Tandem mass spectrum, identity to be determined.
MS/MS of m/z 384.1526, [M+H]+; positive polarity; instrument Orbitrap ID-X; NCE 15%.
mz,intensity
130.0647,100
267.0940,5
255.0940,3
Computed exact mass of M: 383.1445. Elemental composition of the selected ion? C21H20F2N3O2+. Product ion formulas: 267.0940 C13H13F2N2O2+; 130.0647 C9H8N+. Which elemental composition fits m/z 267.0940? C13H13F2N2O2+. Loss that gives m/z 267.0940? C8H7N. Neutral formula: C21H19F2N3O2. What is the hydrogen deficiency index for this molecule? 13. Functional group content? amide; lactam; benzene ring; indole; aryl fluoride. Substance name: 1-(2,6-difluorophenyl)-N-[(1H-indol-2-yl)methyl]-N-methyl-5-oxopyrrolidine-3-carboxamide. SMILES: O=C1CC(C(=O)N(C)Cc2cc3ccccc3[nH]2)CN1c1c(F)cccc1F.
